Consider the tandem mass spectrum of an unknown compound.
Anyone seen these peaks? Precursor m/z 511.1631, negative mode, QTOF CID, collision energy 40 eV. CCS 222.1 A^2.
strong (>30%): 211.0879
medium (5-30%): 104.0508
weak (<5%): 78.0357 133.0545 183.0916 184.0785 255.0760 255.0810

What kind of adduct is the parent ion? [2M-H]-
Candidate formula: C14H12N2O3
2D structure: O=C(NC(C(=O)O)c1ccccc1)c1ccncc1
What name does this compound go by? (2S)-2-phenyl-2-[(pyridin-4-yl)formamido]acetic acid
